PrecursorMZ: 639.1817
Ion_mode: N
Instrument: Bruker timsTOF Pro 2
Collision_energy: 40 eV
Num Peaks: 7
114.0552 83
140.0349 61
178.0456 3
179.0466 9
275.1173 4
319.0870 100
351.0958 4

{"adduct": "[2M-H]-", "formula": "C14H16N4O3S", "precursor_ion": "C28H31N8O6S2-", "fragments": "319.0870 C14H15N4O3S-; 140.0349 C6H6NO3-; 114.0552 C5H8NO2-", "smiles": "O=C(Nc1ccnn1Cc1cccs1)NC1CC(C(=O)O)C1"}
